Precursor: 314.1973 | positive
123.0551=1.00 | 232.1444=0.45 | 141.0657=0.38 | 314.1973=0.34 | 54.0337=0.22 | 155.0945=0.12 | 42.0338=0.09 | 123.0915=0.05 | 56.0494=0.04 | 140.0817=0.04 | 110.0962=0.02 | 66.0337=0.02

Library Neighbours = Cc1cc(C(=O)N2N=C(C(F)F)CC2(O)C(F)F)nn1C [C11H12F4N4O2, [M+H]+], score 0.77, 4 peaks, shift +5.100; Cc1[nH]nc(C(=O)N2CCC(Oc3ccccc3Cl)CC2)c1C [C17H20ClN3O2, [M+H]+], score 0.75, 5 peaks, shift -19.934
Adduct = [M+H]+
Neutral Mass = 313.1903
Candidate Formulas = C13H28FNO6 (-0.1 ppm), C17H31NS2 (+0.7 ppm), C17H23N5O (-0.8 ppm), C14H24FN5O2 (-4.4 ppm); 9 CHNOPSFCl formulas within 5 ppm
Formula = C17H23N5O
Smiles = Cc1cnn(C2CC3CCC(C2)N3C(=O)c2cc(C)n(C)n2)c1
Instrument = Orbitrap ID-X, MSn scans merged into one pseudo-MS2
Collision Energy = NCE 20/30/40/60 merged
